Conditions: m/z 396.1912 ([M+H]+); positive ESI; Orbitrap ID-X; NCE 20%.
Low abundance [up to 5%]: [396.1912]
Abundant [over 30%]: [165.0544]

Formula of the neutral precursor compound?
C22H25N3O4
Putative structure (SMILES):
COc1ccc(C(=O)N2CCN(c3ccc4c(c3)CCC(=O)N4)CC2)cc1OC
Name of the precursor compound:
vesnarinone
